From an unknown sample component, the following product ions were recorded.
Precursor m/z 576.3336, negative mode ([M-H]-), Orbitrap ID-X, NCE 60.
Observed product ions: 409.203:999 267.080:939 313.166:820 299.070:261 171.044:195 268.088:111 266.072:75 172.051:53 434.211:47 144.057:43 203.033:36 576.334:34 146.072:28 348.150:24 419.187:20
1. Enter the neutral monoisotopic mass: 577.3428
2. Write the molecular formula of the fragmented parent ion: C33H43FN5O3-
3. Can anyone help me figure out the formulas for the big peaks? 409.203 C26H25N4O-; 313.166 C17H21N4O2-
4. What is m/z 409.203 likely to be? C26H25N4O-
5. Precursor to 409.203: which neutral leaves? C7H18FNO2
6. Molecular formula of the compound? C33H44FN5O3
7. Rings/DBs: 14
8. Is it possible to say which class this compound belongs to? Benzoic acids and derivatives
9. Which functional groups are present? amide; alcohol; tertiary amine; benzene ring; piperidine; imidazole; aryl fluoride
10. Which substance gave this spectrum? Belizatinib
11. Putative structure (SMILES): CC(C)NC(=O)C1CCC(n2c(NC(=O)c3ccc(F)cc3)nc3ccc(CN4CCC(C(C)(C)O)CC4)cc32)CC1
